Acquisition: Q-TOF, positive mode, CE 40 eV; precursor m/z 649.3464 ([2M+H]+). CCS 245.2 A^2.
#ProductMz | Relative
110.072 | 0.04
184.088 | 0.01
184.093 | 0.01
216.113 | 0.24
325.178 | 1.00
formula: C17H20N6O
precursor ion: C34H41N12O2+
groups: methoxy; nitrile; pyridine; pyrrolidine
smiles: COC1CC(c2nnc3n2CCC3)N(c2ccc(C)c(C#N)n2)C1
